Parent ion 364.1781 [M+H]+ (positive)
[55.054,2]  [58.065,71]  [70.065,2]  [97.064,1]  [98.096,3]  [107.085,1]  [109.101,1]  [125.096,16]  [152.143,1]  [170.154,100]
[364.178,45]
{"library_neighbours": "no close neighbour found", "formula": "C19H26ClN3O2", "fragments": "170.154 C10H20NO+; 125.096 C8H13O+; 98.096 C6H12N+; 58.065 C3H8N+", "groups": "alcohol, tertiary amine, benzene ring, piperidine, aryl chloride", "smiles": "CC(C)C1(CO)CCCN(CCc2nc(-c3cccc(Cl)c3)no2)C1", "instrument": "Orbitrap ID-X", "collision_energy": "NCE 15/20/30/60 merged"}
